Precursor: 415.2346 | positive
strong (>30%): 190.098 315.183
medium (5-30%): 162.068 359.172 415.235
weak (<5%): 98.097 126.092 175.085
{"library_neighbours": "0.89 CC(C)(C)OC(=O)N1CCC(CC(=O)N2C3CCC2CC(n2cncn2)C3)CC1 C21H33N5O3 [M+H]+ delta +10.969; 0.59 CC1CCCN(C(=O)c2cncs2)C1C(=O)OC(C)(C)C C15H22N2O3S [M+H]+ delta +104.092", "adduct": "[M+H]+", "neutral_mass": "414.2267", "candidate_formulas": "C22H30N4O4 (+1.5 ppm), C20H35N2O5P (-2.5 ppm), C23H31FN4S (+4.8 ppm), C15H35N4O7P (+7.2 ppm); 82 CHNOPSFCl formulas within 10 ppm", "formula": "C22H30N4O4", "precursor_ion": "C22H31N4O4+", "neutral_losses": "C4H8 (butene) to 359.172, C5H8O2 (a Boc group, as isobutene + CO2) to 315.183", "smiles": "Cc1cc(=O)c(-c2noc(C3CCN(C(=O)OC(C)(C)C)C(C)C3)n2)c2n1CCC2", "instrument": "Bruker timsTOF Pro 2", "collision_energy": "stepped 20/40/60 eV", "ccs": "210.9"}
